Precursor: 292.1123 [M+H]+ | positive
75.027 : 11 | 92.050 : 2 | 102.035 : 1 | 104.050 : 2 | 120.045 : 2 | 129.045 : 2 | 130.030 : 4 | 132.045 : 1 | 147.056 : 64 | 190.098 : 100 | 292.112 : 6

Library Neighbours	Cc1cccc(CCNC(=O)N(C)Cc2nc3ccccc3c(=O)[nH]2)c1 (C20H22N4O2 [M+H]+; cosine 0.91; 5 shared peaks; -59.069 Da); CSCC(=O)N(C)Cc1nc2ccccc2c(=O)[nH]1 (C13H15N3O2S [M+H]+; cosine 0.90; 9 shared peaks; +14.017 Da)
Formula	C14H17N3O2S
Groups	amide; thioether; benzene ring; pyrimidine
Smiles	CSC(C)C(=O)N(C)Cc1nc2ccccc2c(=O)[nH]1
Instrument	Bruker timsTOF Pro 2
Collision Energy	20/40/60 eV combined
Ccs	166.2
